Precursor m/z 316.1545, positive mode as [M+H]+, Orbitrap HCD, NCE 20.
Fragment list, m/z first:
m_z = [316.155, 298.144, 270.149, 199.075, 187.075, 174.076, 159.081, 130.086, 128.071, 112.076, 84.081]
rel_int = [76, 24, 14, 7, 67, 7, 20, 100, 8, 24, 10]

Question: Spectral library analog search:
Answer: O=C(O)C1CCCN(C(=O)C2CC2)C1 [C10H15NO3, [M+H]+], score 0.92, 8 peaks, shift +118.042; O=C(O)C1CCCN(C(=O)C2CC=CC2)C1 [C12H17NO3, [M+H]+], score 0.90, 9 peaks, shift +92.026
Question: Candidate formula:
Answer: C18H21NO4
Question: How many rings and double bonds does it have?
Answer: 9
Question: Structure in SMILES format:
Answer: c1cc(C)c(C)c2occ(CC(=O)N3CCCC(C(=O)O)C3)c12
